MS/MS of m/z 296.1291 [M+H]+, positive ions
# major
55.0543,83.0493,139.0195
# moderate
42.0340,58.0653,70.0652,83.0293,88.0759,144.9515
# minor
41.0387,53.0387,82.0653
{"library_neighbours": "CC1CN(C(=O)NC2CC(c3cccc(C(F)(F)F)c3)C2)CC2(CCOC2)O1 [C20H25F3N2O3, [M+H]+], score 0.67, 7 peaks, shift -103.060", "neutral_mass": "295.1220", "formula": "C15H18FNO4", "fragments": "139.0195 C7H4FO2+; 88.0759 C4H10NO+; 83.0493 C5H7O+; 83.0293 C5H4F+; 70.0652 C4H8N+; 58.0653 C3H8N+; 55.0543 C4H7+; 42.0340 C2H4N+", "rdbe": "7", "smiles": "C1COCC12CN(C(=O)c1c(O)cccc1F)CC(C)O2", "instrument": "Orbitrap ID-X", "collision_energy": "NCE 60"}
